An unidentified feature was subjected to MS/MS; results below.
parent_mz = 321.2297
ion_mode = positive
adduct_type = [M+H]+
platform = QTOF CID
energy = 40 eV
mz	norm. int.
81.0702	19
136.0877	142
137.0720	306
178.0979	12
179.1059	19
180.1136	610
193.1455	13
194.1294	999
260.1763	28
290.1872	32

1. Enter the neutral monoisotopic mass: 320.2212
2. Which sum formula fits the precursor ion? C17H29N4O2+
3. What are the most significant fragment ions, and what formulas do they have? 194.1294 C10H16N3O+; 180.1136 C9H14N3O+; 137.0720 C7H9N2O+
4. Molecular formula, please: C17H28N4O2
5. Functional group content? amide, tertiary amine, pyrazole
6. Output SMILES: CC(C)c1cc(C(=O)N2CCN(C)C3(CCOCC3)CC2)n[nH]1
